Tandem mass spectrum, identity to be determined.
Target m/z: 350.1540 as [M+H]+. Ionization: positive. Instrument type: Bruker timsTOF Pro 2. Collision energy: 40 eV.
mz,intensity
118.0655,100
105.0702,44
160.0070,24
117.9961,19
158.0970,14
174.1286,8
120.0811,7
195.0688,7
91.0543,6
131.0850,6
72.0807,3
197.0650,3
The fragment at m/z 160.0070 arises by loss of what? C12H18N2. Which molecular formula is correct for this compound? C17H23N3O3S. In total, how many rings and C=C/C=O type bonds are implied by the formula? 8. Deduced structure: C(NS(=O)(=O)c1c(C)noc1C)c1ccccc1CN1CCCC1.
